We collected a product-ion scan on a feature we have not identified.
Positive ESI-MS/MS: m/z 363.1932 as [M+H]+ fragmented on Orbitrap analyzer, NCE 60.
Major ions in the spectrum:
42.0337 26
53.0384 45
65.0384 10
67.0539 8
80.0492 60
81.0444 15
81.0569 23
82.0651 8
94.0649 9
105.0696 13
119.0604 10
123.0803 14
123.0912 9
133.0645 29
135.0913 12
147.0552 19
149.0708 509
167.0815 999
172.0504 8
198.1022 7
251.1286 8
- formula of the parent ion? C20H23N6O+
- What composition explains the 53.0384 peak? C4H5+
- What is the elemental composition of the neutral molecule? C20H22N6O
- Which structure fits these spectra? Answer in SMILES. Cn1nc(C(=O)Nc2nc3ccccc3nc2N2CCCC2)cc1C1CC1
